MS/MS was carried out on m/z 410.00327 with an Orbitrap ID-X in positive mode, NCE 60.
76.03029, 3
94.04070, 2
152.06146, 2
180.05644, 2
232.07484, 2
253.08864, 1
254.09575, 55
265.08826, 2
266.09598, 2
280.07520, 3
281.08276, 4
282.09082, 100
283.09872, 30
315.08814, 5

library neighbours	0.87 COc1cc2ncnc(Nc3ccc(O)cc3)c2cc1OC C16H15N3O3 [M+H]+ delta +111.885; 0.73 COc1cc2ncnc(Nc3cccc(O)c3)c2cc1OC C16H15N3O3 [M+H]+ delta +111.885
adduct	[M+H-H2O]+
formula	C20H14INO2
groups	lactam; alcohol; benzene ring
name	3-hydroxy-2-(4-iodophenyl)-3-phenyl-1-isoindolinone
smiles	O=C1c2ccccc2C(O)(c2ccccc2)N1c1ccc(I)cc1
